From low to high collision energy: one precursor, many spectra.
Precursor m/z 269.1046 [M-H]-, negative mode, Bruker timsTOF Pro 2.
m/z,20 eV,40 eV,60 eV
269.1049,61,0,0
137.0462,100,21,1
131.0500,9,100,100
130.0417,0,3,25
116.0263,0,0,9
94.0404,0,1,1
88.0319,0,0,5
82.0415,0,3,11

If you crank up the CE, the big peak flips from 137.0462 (C5H5N4O-) to 131.0500 (C9H7O-).
1. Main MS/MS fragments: 137.0462 C5H5N4O-, 131.0500 C9H7O-, 82.0415 C3H4N3-
2. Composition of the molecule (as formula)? C14H14N4O2
3. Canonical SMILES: Cc1ccc2oc(C(=O)NCCc3nnc[nH]3)cc2c1
